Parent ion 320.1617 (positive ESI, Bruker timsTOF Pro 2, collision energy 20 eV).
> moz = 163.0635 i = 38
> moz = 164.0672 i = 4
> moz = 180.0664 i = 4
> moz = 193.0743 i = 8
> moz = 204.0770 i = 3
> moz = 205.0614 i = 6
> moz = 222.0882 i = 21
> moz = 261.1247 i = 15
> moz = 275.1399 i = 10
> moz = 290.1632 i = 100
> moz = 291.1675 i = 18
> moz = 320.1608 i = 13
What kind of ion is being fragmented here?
[M+H]+
MONOISOTOPIC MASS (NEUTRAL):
319.1532
Formula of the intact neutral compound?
C16H21N3O4
MS2 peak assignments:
222.0882 C10H12N3O3+; 205.0614 C10H9N2O3+
State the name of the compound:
N-[4-(3,4-dimethoxyphenyl)-1,2,5-oxadiazol-3-yl]-2-ethylbutanamide
2D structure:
CCC(CC)C(=O)Nc1nonc1-c1ccc(OC)c(OC)c1
